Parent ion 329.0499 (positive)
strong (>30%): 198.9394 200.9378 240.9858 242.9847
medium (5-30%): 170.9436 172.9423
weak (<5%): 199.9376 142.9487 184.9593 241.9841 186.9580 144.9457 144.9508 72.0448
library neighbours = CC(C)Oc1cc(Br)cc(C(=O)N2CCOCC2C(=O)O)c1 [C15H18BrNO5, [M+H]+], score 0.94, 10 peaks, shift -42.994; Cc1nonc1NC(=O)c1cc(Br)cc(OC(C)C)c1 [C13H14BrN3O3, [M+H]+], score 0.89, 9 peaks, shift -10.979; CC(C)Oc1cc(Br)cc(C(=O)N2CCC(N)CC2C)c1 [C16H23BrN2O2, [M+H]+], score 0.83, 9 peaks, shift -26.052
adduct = [M+H]+
neutral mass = 328.0423
formula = C13H17BrN2O3
fragments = 240.9858 C10H10BrO2+, 198.9394 C7H4BrO2+, 184.9593 C7H6BrO+, 170.9436 C6H4BrO+, 142.9487 C5H4Br+
groups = amide, benzene ring, aryl bromide
smiles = CC(C)Oc1cc(Br)cc(C(=O)NCCC(N)=O)c1
instrument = Bruker timsTOF Pro 2
collision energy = 40 eV
ccs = 175.9
